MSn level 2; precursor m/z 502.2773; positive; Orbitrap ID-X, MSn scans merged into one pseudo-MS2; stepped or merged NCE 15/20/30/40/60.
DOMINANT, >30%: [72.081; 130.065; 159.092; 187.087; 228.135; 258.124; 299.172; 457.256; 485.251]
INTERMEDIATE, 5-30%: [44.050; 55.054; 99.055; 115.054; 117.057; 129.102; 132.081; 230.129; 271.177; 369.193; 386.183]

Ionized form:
[M+NH4]+
Possible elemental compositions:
C24H32N6O5 (+0.1 ppm), C23H42ClFO5S (+1.9 ppm), C17H29F5N10O (-2.3 ppm); 94 CHNOPSFCl formulas within 5 ppm
Elemental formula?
C24H32N6O5
Proposed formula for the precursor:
C24H36N7O5+
What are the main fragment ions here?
485.251 C24H33N6O5+, 159.092 C10H11N2+, 72.081 C4H10N+
Which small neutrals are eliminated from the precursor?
H3N (ammonia from the adduct) to 485.251
Substructure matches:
lactam; benzene ring; indole
What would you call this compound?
9-(1H-indol-3-ylmethyl)-6,12-dimethyl-3-propan-2-yl-1,4,7,10,13-pentazacyclopentadecane-2,5,8,11,14-pentone
Structural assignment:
CC1NC(=O)CNC(=O)C(C(C)C)NC(=O)C(C)NC(=O)C(Cc2c[nH]c3ccccc23)NC1=O
